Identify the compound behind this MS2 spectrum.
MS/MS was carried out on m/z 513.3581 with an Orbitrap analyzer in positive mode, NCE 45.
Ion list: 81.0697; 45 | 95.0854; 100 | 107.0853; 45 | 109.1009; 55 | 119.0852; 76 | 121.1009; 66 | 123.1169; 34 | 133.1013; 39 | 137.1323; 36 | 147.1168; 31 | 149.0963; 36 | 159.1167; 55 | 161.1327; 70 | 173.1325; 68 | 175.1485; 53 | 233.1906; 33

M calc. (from [M+H]+): 513.3581 - 1.0073 = 512.3508 Da
Mass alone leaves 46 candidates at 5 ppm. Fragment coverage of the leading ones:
C25H48N6O3S -0.1 ppm, 100%
C23H42F2N10O -0.6 ppm, 100%
C29H49FO6 -1.0 ppm, 100%
C32H48O5 +1.3 ppm, 100%
C33H44N4O -1.3 ppm, 100%
Tied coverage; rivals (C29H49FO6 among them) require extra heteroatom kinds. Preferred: C32H48O5, +1.3 ppm, RDBE 9.
With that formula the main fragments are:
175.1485 C13H19+, loss of C19H30O5
173.1325 C13H17+, loss of C19H32O5
161.1327 C12H17+, loss of C20H32O5
159.1167 C12H15+, loss of C20H34O5
121.1009 C9H13+, loss of C23H36O5
119.0852 C9H11+, loss of C23H38O5
109.1009 C8H13+, loss of C24H36O5
107.0853 C8H11+, loss of C24H38O5
95.0854 C7H11+, loss of C25H38O5
Substructures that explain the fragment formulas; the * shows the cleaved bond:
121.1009 *C1C(C)C(C)CCC1(*)C
Ontology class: Prenol lipids / Triterpenoids
So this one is AKBA, C32H48O5, with SMILES CC(=O)OC1CCC2(C)C(CCC3(C)C2C(=O)C=C2C4C(C)C(C)CCC4(C)CCC23C)C1(C)C(=O)O.
